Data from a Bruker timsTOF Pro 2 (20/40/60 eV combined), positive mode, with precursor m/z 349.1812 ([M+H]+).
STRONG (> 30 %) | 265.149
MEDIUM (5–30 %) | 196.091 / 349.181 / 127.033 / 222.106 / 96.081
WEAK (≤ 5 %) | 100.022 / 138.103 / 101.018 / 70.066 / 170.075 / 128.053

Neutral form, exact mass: 348.1732. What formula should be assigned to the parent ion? C16H25N6OS+. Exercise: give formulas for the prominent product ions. 265.149 C13H21N4S+, 196.091 C9H14N3S+, 127.033 C5H7N2S+. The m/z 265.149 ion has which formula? C13H21N4S+. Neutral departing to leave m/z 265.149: C3H4N2O. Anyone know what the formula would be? C16H24N6OS. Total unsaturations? 8. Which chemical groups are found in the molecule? tertiary amine; piperazine. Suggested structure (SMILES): Cc1noc(C(C)N2CCN(c3nc(C4CCCC4)ns3)CC2)n1.
